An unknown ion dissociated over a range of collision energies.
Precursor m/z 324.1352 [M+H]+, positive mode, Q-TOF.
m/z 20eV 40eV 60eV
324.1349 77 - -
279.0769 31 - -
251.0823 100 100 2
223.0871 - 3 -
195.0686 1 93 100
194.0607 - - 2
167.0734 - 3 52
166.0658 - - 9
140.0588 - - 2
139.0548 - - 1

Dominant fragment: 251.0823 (C15H11N2O2+) at low energy, 195.0686 (C13H9NO+) at high energy.
Fragments: 279.0769 C16H11N2O3+, 251.0823 C15H11N2O2+, 195.0686 C13H9NO+, 167.0734 C12H9N+
Formula: C18H17N3O3
Smiles: CN(C)C(=O)CNC(=O)c1cc(-c2ccco2)nc2ccccc12
Name: 2-{[2-(furan-2-yl)quinolin-4-yl]formamido}-N,N-dimethylacetamide
